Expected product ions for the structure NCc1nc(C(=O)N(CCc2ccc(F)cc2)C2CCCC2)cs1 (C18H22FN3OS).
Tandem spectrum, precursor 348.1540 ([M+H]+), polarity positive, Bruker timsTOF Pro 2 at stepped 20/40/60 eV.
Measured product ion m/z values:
(96.9991,3);
(98.0068,15);
(103.0552,9);
(109.0455,3);
(111.9862,23);
(123.0615,15);
(124.9936,9);
(126.0016,19);
(141.0125,14);
(154.0198,3);
(186.0375,6);
(214.0321,8);
(216.0485,10);
(220.0601,2);
(234.0392,3);
(243.0593,32);
(246.0392,6);
(263.0659,44);
(280.0918,100);
(348.1552,19)
